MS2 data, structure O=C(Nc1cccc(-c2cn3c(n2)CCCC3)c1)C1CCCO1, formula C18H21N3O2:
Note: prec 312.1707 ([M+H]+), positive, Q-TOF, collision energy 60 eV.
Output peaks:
238.1344 ... 1.000 C15H16N3+,
214.1340 ... 0.942 C13H16N3+,
186.1137 ... 0.556 C12H14N2+,
197.1039 ... 0.453,
213.1265 ... 0.441,
198.1130 ... 0.426,
212.1231 ... 0.347,
173.0948 ... 0.344,
250.1342 ... 0.304 C16H16N3+,
172.0872 ... 0.291 C10H10N3+,
240.1135 ... 0.236 C14H14N3O+,
182.0742 ... 0.213,
224.1188 ... 0.211 C14H14N3+,
284.1761 ... 0.207 C17H22N3O+,
183.0827 ... 0.171,
198.0665 ... 0.169 C11H8N3O+,
169.0771 ... 0.165 C11H9N2+,
133.0762 ... 0.159,
199.0739 ... 0.156
Ion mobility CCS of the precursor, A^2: 183.4
